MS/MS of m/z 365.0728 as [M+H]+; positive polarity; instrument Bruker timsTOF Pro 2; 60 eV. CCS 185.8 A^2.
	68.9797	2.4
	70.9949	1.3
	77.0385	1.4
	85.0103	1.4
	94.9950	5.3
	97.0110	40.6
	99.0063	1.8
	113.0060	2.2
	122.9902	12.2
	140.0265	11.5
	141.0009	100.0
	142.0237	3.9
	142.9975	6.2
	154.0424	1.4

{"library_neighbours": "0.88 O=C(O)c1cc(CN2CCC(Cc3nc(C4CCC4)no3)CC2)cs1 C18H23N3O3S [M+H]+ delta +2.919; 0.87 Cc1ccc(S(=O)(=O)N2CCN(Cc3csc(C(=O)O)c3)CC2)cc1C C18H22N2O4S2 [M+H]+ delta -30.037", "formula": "C17H17ClN2O3S", "smiles": "CN(Cc1csc(C(=O)O)c1)C1CCN(c2ccccc2Cl)C1=O"}
